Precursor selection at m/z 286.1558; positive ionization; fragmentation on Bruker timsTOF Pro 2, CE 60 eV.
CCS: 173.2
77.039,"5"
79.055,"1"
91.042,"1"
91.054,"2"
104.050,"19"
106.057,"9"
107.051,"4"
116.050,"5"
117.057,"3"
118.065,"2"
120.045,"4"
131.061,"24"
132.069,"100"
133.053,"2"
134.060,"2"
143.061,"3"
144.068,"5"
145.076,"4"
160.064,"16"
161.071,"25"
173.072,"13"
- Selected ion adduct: [M+H]+
- Neutral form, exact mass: 285.1477
- Which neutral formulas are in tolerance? C13H20FN3O3 (-1.2 ppm), C16H19N3O2 (+2.8 ppm), C11H20ClN7 (+5.8 ppm), C11H19F4N3O (+7.4 ppm), C12H25ClFNO3 (-7.6 ppm); 21 CHNOPSFCl formulas within 10 ppm
- Neutral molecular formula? C16H19N3O2
- What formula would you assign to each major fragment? 161.071 C9H9N2O+; 160.064 C9H8N2O+; 132.069 C8H8N2+; 131.061 C8H7N2+; 104.050 C7H6N+
- What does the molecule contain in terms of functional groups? amide; benzene ring; imidazole
- Elucidated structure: n1ccn(-c2cccc(OCC(=O)NCC3CCC3)c2)c1
